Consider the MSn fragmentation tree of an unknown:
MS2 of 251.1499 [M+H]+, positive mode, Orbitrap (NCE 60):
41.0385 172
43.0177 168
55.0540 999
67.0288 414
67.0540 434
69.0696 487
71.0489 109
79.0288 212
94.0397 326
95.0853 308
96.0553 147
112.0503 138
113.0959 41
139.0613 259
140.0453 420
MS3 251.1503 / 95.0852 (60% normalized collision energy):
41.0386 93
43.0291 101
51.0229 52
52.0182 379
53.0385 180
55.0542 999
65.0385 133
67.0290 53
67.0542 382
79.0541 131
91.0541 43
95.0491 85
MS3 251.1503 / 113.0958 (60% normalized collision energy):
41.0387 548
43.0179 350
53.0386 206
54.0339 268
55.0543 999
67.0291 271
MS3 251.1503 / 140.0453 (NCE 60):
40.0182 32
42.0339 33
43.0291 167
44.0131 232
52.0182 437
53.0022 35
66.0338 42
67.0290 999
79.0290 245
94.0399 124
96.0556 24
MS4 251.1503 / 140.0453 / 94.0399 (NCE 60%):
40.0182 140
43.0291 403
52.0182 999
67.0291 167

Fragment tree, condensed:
C12H19N4O2+, minus C5H8N4O2 gives C7H11+
C12H19N4O2+, minus C5H6N4O gives C7H13O+
- Elemental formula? C12H18N4O2
- Report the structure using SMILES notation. CC(Nc1ccc(C(N)=O)nn1)C1CCOCC1
